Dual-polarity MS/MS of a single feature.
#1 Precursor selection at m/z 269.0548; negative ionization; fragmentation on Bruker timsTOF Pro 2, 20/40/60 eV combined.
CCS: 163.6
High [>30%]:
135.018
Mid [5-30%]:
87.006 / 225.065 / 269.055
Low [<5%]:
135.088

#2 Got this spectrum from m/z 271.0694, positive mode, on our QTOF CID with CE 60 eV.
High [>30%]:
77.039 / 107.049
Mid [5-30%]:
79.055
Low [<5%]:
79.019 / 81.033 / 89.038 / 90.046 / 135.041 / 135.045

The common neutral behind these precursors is 270.0621 from 269.0548 as [M-H]-; 270.0621 from 271.0694 as [M+H]+.
FORMULA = C12H9F3N2O2
FRAGMENTS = from the [M-H]- precursor, 225.065 C11H8F3N2-, 135.018 C4H2F3N2-
SMILES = O=C(O)c1ccc(Cn2ccc(C(F)(F)F)n2)cc1
NAME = 4-{[3-(trifluoromethyl)-1H-pyrazol-1-yl]methyl}benzoic acid
